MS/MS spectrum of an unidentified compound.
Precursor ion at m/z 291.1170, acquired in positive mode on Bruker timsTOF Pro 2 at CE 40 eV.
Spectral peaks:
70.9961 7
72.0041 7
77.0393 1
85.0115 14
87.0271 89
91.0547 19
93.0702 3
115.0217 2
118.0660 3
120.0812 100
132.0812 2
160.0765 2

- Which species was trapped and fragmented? [M+H]+
- Provide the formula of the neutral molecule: C15H18N2O2S
- What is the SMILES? c12ccccc1CN(C(=O)C1(SC)CC1)CC(=O)N2C
